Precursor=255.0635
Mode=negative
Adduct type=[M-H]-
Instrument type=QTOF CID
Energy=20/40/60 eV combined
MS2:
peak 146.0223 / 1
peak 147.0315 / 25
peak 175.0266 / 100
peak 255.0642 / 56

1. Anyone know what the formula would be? C11H8N6O2
2. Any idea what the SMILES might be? O=C(Nc1nnc(-c2ccco2)[nH]1)c1cnccn1
